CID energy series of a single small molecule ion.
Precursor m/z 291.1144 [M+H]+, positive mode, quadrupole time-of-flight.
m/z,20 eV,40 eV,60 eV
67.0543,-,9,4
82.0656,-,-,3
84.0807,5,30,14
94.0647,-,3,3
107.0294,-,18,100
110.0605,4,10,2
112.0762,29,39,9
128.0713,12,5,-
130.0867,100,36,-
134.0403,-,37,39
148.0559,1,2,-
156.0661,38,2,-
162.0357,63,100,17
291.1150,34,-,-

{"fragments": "162.0357 C9H5FNO+; 156.0661 C7H10NO3+; 134.0403 C8H5FN+; 130.0867 C6H12NO2+; 128.0713 C6H10NO2+; 112.0762 C6H10NO+; 110.0605 C6H8NO+; 84.0807 C5H10N+", "formula": "C15H15FN2O3", "smiles": "O=C(O)C1CCN(C(=O)c2cc3cc(F)ccc3[nH]2)CC1"}
